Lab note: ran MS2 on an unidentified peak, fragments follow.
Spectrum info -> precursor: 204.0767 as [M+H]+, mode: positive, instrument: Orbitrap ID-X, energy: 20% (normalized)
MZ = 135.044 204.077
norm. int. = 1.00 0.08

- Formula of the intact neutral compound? C10H9N3O2
- 2D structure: O=C(O)c1cccc(Cn2ccnn2)c1
